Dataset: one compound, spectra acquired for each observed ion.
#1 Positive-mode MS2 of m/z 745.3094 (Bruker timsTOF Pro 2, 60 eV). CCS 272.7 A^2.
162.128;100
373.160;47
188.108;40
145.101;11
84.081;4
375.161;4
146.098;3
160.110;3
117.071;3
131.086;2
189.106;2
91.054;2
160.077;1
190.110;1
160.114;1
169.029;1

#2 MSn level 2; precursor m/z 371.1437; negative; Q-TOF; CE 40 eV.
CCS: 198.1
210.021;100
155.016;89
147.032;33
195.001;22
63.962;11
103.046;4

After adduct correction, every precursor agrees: 372.1511 from 745.3094 as [2M+H]+, 372.1510 from 371.1437 as [M-H]-.
formula: C20H24N2O3S
fragments: from the [2M+H]+ precursor, 188.108 C12H14NO+, 162.128 C11H16N+, 146.098 C10H12N+, 145.101 C11H13+, 84.081 C5H10N+
smiles: CS(=O)(=O)c1ccc(CNC(=O)N2CCC(c3ccccc3)CC2)cc1
